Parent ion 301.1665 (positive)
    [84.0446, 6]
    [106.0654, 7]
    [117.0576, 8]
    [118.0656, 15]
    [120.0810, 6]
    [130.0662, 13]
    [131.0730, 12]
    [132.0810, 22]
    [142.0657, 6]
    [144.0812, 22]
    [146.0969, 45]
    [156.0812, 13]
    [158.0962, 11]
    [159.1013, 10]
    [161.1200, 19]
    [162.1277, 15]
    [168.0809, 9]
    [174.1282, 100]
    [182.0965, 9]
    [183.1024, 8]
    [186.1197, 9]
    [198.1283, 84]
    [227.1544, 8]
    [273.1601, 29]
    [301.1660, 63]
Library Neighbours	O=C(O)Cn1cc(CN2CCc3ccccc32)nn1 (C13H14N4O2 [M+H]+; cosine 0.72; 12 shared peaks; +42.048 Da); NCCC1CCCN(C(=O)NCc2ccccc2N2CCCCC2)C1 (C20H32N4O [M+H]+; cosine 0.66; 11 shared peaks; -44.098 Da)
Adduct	[M+H]+
Neutral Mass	300.1586
Formula	C16H20N4O2
Rdbe	9
Smiles	CC1CCCN(Cc2cn(CC(=O)O)nn2)c2ccccc21
Name	2-{4-[(5-methyl-2,3,4,5-tetrahydro-1H-1-benzazepin-1-yl)methyl]-1H-1,2,3-triazol-1-yl}acetic acid
Instrument	Bruker timsTOF Pro 2
Collision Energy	20/40/60 eV combined
Ccs	171.6
